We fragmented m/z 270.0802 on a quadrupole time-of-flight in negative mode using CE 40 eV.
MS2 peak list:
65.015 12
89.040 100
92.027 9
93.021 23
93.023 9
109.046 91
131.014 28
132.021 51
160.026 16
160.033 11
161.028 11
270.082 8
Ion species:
[M-H]-
exact_mass_neutral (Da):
271.0869
Molecular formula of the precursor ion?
C13H9FN5O-
Fragment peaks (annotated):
160.026 C6H2N5O-; 109.046 C7H6F-; 89.040 C7H5-
Give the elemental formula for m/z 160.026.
C6H2N5O-
What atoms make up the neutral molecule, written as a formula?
C13H10FN5O
Which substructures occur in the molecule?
amide, benzene ring, pyrimidine, aryl fluoride
Putative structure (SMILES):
Cc1ccc(C(=O)Nc2ccnc3ncnn23)c(F)c1
